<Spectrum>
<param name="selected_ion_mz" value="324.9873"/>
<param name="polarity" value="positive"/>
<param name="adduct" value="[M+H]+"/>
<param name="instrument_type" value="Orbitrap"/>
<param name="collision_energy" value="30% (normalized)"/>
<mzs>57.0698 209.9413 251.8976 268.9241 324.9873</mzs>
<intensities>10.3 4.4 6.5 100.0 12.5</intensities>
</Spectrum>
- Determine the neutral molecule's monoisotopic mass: 323.9793
- Anyone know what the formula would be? C9H13IN2OS
- Functional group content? thioether, pyrimidine
- Structure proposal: CCCCSc1nc(=O)c(I)c(C)[nH]1
- State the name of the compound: 2-(butylsulfanyl)-5-iodo-6-methyl-4-pyrimidinol
